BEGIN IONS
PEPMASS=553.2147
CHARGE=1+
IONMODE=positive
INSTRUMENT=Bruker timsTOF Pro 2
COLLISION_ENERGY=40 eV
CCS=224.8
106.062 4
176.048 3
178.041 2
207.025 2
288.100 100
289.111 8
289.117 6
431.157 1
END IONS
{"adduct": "[2M+Na]+", "formula": "C14H16FNO3", "fragments": "288.100 C14H16FNNaO3+; 176.048 C8H8FNNaO+; 106.062 C5H9NNa+", "smiles": "O=C(Cc1ccc(F)cc1)NC1(C(=O)O)CCCC1", "name": "1-[2-(4-fluorophenyl)acetamido]cyclopentane-1-carboxylic acid"}
